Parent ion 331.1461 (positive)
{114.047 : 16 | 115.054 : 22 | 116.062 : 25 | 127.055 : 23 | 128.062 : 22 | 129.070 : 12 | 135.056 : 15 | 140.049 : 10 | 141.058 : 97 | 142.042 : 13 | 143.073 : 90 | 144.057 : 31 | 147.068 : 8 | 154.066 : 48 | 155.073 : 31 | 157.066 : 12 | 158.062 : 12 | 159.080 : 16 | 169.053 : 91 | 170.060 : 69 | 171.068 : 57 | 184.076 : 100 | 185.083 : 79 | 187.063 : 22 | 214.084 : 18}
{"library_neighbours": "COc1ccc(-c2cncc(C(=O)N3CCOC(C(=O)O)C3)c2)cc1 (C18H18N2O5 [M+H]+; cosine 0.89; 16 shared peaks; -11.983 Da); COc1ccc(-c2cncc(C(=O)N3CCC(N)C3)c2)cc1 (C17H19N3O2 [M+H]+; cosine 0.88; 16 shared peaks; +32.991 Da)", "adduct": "[M+H]+", "neutral_mass": "330.1380", "formula": "C18H19FN2O3", "fragments": "187.063 C11H9NO2+; 185.083 C12H11NO+; 171.068 C11H9NO+; 170.060 C11H8NO+; 169.053 C11H7NO+; 155.073 C11H9N+; 143.073 C10H9N+; 141.058 C10H7N+", "name": "[(2S,4S)-4-fluoro-1-[5-(4-methoxyphenyl)pyridine-3-carbonyl]pyrrolidin-2-yl]methanol", "smiles": "COc1ccc(-c2cncc(C(=O)N3CC(F)CC3CO)c2)cc1", "instrument": "Bruker timsTOF Pro 2", "collision_energy": "60 eV", "ccs": "183.9"}
